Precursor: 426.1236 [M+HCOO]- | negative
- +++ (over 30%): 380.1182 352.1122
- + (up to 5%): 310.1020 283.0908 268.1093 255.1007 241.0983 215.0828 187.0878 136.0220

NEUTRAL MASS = 381.1259
FORMULA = C19H19N5O2S
NEUTRAL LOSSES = CH2O2 (formic acid from the adduct) to 380.1182
GROUPS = amide, benzene ring, thiophene
SMILES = CC(=O)Nc1cccc2c1CCN(C(=O)c1cn(Cc3cccs3)nn1)C2
INSTRUMENT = Bruker timsTOF Pro 2
COLLISION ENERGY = 20 eV
CCS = 200.0
